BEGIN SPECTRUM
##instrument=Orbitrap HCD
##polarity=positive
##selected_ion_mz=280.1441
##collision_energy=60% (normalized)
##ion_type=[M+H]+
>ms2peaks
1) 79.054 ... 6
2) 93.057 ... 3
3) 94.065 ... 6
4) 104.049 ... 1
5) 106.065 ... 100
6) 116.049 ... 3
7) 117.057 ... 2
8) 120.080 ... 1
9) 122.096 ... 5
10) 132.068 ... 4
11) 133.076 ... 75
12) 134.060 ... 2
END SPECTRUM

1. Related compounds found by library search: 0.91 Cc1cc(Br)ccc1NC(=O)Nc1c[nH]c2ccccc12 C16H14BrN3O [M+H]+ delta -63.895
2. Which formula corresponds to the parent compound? C17H17N3O
3. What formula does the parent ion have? C17H18N3O+
4. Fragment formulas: 133.076 C8H9N2+; 106.065 C7H8N+; 79.054 C6H7+
5. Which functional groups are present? urea, benzene ring, indole
6. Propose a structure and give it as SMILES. c1(NC(=O)Nc2c[nH]c3ccccc23)ccc(CC)cc1
